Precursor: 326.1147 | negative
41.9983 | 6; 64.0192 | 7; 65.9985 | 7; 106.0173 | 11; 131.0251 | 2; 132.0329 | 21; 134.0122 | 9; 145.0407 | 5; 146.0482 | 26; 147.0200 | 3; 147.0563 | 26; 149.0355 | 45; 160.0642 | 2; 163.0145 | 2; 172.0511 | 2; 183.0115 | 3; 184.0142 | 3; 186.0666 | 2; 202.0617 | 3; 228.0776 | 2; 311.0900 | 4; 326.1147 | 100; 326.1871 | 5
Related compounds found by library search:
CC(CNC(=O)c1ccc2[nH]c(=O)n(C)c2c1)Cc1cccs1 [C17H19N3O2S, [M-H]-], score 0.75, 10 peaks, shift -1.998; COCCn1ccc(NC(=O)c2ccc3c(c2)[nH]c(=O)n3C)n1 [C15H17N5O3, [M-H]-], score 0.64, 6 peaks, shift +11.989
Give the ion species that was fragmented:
[M-H]-
What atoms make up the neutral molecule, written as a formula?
C17H17N3O4
Annotated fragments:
311.0900 C16H13N3O4-, 147.0563 C8H7N2O-, 146.0482 C8H6N2O-, 145.0407 C8H5N2O-, 132.0329 C7H4N2O-, 65.9985 C3NO-, 64.0192 C4H2N-, 41.9983 CNO-
Translate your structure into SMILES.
Cn1c(=O)[nH]c2ccc(C(=O)N3CCOC(c4ccco4)C3)cc21
Instrument:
Orbitrap ID-X, MSn scans merged into one pseudo-MS2
Collision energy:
NCE 20/40/60 merged
